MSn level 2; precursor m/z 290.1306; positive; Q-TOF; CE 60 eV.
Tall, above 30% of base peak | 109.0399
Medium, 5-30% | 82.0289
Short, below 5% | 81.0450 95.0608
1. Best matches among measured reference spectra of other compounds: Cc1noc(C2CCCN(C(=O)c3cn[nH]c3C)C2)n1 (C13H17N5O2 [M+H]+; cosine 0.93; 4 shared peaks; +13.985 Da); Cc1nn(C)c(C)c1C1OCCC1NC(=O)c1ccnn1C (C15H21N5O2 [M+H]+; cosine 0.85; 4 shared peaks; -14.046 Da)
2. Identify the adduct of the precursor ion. [M+H]+
3. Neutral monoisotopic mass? 289.1227
4. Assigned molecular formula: C15H16FN3O2
5. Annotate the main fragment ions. 109.0399 C5H5N2O+; 82.0289 C4H4NO+; 81.0450 C4H5N2+
6. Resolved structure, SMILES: C(=O)(c1cnn(C)c1)N1CC(O)CC1c1ccc(F)cc1
